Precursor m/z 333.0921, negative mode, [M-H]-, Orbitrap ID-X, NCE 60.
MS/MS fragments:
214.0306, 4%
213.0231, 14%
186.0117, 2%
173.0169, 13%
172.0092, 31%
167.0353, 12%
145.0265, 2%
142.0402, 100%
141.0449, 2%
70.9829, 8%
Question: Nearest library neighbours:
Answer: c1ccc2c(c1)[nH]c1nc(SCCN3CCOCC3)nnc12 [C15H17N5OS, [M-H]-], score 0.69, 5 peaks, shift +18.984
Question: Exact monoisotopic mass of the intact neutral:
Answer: 334.1001
Question: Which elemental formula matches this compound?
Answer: C17H14N6S
Question: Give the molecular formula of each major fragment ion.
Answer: 213.0231 C10H5N4S-, 173.0169 C9H5N2S-, 172.0092 C9H4N2S-
Question: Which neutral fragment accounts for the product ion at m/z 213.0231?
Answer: C7H8N2
Question: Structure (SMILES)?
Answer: c1ccc(CNc2nc(-c3cccc(-n4cnnn4)c3)cs2)cc1
